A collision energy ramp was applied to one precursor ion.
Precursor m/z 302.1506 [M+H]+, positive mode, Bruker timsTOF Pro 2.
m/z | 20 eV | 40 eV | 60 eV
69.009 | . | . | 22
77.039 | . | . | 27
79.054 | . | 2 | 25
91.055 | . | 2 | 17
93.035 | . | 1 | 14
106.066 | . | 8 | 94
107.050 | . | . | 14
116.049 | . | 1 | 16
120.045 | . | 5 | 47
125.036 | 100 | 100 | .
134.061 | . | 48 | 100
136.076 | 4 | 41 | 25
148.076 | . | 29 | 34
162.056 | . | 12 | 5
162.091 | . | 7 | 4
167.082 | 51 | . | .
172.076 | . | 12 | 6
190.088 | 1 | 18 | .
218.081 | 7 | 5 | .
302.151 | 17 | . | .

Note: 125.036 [C5H5N2O2+] is the top peak at low CE, replaced by 134.061 [C8H8NO+] once the energy is high.
Key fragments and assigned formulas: 190.088 C11H12NO2+, 172.076 C11H10NO+, 167.082 C8H11N2O2+, 162.056 C9H8NO2+, 148.076 C9H10NO+, 136.076 C8H10NO+, 134.061 C8H8NO+, 125.036 C5H5N2O2+
Chemical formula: C16H19N3O3
Can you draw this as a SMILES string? CC(C)c1noc(CCC(=O)N2CCOc3ccccc32)n1
